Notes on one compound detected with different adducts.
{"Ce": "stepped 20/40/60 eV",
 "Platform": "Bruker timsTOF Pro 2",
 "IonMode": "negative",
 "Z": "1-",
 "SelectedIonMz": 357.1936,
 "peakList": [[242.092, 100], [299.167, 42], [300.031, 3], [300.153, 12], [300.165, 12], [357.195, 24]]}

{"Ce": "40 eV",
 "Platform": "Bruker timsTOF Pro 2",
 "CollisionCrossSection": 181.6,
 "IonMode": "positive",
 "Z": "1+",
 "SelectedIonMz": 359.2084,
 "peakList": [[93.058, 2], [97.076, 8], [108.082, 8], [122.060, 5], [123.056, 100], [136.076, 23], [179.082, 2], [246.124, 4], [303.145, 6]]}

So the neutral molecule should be 358.2009 from 357.1936 as [M-H]-; 358.2011 from 359.2084 as [M+H]+.
Formula	C19H26N4O3
Fragments	from the [M+H]+ precursor, 303.145 C15H19N4O3+, 136.076 C8H10NO+, 123.056 C6H7N2O+, 108.082 C7H10N+, 97.076 C5H9N2+
Smiles	c1(C)c(C(=O)Nc2ccc(OCC(N)=O)cc2C)c(C)nn1C(C)(C)C
